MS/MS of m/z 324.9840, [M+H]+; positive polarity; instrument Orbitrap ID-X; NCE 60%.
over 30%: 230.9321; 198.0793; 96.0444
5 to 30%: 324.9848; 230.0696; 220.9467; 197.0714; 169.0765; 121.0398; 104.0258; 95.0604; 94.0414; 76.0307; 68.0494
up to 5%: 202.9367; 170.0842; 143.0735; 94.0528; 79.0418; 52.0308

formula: C12H9IN2O
neutral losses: I (an iodine radical) to 198.0793
name: 3-iodo-N-(pyridin-3-yl)benzamide
smiles: O=C(Nc1cccnc1)c1cccc(I)c1
